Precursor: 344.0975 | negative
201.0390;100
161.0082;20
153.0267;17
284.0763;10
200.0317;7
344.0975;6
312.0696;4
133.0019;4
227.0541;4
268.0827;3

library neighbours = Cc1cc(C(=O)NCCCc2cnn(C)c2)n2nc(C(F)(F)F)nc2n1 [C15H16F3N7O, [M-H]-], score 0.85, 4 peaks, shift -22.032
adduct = [M-H]-
candidate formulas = C13H14F3N5O3 (-0.3 ppm), C16H13F2N5O2 (+3.0 ppm), C9H21FN5O4PS (+3.4 ppm), C15H15N5O5 (-7.4 ppm); 71 CHNOPSFCl formulas within 10 ppm
formula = C13H14F3N5O3
precursor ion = C13H13F3N5O3-
neutral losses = CH4O (methanol) to 312.0696
rdbe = 8
smiles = COC(=O)C(C)(C)NC(=O)c1cc(C)nc2nc(C(F)(F)F)nn12
instrument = Bruker timsTOF Pro 2
collision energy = 40 eV
ccs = 178.5
